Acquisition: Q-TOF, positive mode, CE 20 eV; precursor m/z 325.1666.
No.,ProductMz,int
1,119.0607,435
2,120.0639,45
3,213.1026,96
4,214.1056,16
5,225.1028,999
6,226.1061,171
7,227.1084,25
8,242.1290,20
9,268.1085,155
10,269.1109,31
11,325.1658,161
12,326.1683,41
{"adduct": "[M+H]+", "neutral_mass": "324.1586", "precursor_ion": "C18H21N4O2+", "fragments": "268.1085 C15H14N3O2+; 225.1028 C14H13N2O+; 119.0607 C7H7N2+", "formula": "C18H20N4O2", "groups": "amide; urea; benzene ring; pyridine", "smiles": "C=CCNC(=O)NCc1ccc(N(C)C(=O)c2ccncc2)cc1"}
